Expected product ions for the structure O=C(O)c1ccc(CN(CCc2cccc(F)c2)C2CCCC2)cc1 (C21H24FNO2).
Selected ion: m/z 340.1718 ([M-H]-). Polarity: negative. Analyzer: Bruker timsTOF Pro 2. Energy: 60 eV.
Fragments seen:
>30%: 90.0480 [C7H6-],109.0465 [C7H6F-] | 5-30%: 77.0395 [C6H5-],95.0316 [C6H4F-],101.0402 [C8H5-],134.0352,134.0388 | <5%: 116.0541,121.0455 [C8H6F-]
CCS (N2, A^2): 195.3
